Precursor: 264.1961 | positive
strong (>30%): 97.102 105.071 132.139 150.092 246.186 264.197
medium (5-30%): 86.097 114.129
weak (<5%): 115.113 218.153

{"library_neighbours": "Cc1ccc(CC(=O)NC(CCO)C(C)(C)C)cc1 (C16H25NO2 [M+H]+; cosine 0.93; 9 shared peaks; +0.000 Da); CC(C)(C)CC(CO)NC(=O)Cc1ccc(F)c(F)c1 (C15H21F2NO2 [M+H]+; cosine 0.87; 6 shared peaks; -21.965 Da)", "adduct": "[M+H]+", "formula": "C16H25NO2", "precursor_ion": "C16H26NO2+", "smiles": "c1ccc(CC(=O)NC(CCO)C(C)(C)C)c(C)c1", "name": "N-(1-hydroxy-4,4-dimethylpentan-3-yl)-2-(2-methylphenyl)acetamide", "instrument": "Bruker timsTOF Pro 2", "collision_energy": "20 eV", "ccs": "160.5"}
